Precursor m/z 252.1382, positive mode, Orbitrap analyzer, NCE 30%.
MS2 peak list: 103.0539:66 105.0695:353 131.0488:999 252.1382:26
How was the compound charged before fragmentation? [M+H]+
State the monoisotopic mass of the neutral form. 251.1310
Peak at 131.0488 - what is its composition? C9H7O+
Which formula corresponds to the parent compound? C17H17NO
Structure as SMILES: O=C(C=Cc1ccccc1)NCCc1ccccc1
Identify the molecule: N-Phenethylcinnamamide
